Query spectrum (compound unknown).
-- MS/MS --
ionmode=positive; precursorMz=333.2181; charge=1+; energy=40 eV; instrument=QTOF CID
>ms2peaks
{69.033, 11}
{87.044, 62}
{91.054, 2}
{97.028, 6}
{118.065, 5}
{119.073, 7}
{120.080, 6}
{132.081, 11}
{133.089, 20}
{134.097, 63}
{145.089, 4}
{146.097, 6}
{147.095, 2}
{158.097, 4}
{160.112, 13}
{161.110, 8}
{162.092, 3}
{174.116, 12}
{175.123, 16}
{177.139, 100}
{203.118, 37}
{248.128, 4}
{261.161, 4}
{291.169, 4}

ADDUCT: [M+H]+
FORMULA: C19H28N2O3
SMILES: Cc1cccc(N2CCN(C(=O)C3(OC(C)C)CCOC3)CC2)c1
